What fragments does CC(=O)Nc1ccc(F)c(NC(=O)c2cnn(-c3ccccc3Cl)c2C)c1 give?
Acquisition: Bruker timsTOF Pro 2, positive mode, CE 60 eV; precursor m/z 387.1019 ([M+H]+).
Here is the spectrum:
110.9997 | 15 = C6H4Cl+; 128.0497 | 17; 129.0529 | 12; 130.0650 | 8; 150.0109 | 27; 152.0268 | 42;
155.0609 | 38 = C10H7N2+; 156.0685 | 36; 164.0262 | 19; 167.0371 | 11; 179.0143 | 9; 183.0558 | 8 = C11H7N2O+;
184.0637 | 33; 191.0371 | 13 = C10H8ClN2+; 192.0255 | 8; 219.0325 | 100 = C11H8ClN2O+
